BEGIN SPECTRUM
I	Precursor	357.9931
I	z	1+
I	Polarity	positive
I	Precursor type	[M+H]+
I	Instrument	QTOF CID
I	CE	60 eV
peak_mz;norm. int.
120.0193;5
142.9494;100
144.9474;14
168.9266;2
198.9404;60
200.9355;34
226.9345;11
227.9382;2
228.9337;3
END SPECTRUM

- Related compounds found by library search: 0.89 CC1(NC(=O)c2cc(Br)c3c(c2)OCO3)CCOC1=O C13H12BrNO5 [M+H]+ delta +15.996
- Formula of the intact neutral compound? C13H12BrNO6
- Fragment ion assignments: 226.9345 C8H4BrO3+, 198.9404 C7H4BrO2+, 142.9494 C5H4Br+, 120.0193 C7H4O2+
- Deduced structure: O=C(O)C1CN(C(=O)c2cc(Br)c3c(c2)OCO3)CCO1
